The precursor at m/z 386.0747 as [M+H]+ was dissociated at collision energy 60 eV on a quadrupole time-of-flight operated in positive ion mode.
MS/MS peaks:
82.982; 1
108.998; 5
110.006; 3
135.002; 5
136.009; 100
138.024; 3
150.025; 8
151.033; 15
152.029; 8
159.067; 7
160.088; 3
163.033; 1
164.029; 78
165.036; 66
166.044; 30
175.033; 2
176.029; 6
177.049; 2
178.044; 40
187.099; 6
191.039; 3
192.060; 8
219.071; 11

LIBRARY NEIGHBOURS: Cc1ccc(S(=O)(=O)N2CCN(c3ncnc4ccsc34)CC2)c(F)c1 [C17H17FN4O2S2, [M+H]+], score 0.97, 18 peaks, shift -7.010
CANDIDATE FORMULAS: C15H16ClN3O7 (-0.7 ppm), C17H15N5O2S2 (+1.8 ppm), C12H21FN3O4PS2 (-5.4 ppm), C13H19Cl2F2N5S (-8.3 ppm); 179 CHNOPSFCl formulas within 10 ppm
FORMULA: C17H15N5O2S2
FRAGMENTS: 219.071 C10H11N4S+, 178.044 C8H8N3S+, 166.044 C7H8N3S+, 164.029 C7H6N3S+, 152.029 C6H6N3S+, 151.033 C7H7N2S+, 150.025 C7H6N2S+, 136.009 C6H4N2S+
GROUPS: nitrile, sulfonamide, benzene ring, piperazine, thiophene, pyrimidine
SMILES: N#Cc1cccc(S(=O)(=O)N2CCN(c3ncnc4ccsc34)CC2)c1
NAME: 3-[(4-{thieno[3,2-d]pyrimidin-4-yl}piperazin-1-yl)sulfonyl]benzonitrile
